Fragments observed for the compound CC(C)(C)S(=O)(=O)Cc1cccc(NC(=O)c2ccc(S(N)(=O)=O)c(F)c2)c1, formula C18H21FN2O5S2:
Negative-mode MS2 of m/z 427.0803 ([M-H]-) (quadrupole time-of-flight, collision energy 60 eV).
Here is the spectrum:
63.963; 2 <O2S-> / 79.982; 20 <H2NO2S-> / 90.036; 100 / 106.030; 5 / 110.041; 3 <C6H5FN-> / 153.997; 42 <C6H4NO2S-> / 172.995; 3 / 174.002; 17 / 206.061; 8 <C14H8NO-> / 226.069; 29 / 306.048; 6
